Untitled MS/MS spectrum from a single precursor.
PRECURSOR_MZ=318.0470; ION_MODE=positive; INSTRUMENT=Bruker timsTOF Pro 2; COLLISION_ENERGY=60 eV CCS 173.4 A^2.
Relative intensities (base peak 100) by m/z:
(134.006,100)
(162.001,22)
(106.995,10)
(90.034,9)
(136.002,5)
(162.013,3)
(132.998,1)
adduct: [M+H]+
precursor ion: C15H13ClN3OS+
fragments: 162.001 C8H4NOS+; 134.006 C7H4NS+; 90.034 C6H4N+
formula: C15H12ClN3OS
rdbe: 11
groups: amide, benzene ring, pyridine, thiazole, aryl chloride
smiles: c1(Cl)ccnc(CN(C)C(=O)c2ccc3ncsc3c2)c1
